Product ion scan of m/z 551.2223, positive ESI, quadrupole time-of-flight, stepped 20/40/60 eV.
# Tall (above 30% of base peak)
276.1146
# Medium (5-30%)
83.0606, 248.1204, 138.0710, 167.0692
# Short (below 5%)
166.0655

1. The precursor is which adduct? [2M+H]+
2. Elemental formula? C14H14FN3O2
3. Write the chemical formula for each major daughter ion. 276.1146 C14H15FN3O2+, 138.0710 C8H9FN+, 83.0606 C4H7N2+
4. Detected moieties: lactam, nitrile, benzene ring, piperazine, aryl fluoride
5. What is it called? 3-{5-[(3-fluorophenyl)methyl]-3,6-dioxopiperazin-2-yl}propanenitrile
6. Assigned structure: C(C#N)CC1NC(=O)C(Cc2cccc(F)c2)NC1=O
